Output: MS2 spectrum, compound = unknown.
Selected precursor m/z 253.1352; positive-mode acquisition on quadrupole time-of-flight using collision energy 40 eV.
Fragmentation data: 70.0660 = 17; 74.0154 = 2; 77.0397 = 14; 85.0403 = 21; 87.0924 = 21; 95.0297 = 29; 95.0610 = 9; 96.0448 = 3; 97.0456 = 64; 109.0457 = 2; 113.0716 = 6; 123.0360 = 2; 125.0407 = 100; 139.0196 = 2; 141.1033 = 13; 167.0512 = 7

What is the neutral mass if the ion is [M+H]+? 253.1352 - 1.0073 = 252.1279 Da.
12 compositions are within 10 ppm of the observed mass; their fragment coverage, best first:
C13H17FN2O2 +2.1 ppm, 100%
C6H14F2N8O +8.2 ppm, 81%
C8H18ClFN6 +5.4 ppm, 47%
C6H17FN8S -0.7 ppm, 40%
Only C13H17FN2O2 explains m/z 141.1033, assigning it to C7H13N2O+; C6H14F2N8O does not.
Top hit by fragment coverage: C13H17FN2O2 [+2.1 ppm, RDBE 6]
MS2 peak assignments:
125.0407 C7H6FO+, loss of C6H12N2O
97.0456 C6H6F+, loss of C7H12N2O2
95.0297 C6H4F+, loss of C7H14N2O2
87.0924 C4H11N2+, loss of C9H7FO2
85.0403 C3H5N2O+, loss of C10H13FO
Assigned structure NC1CCN(C(=O)CCOc2ccccc2F)C1; molecular formula C13H17FN2O2.
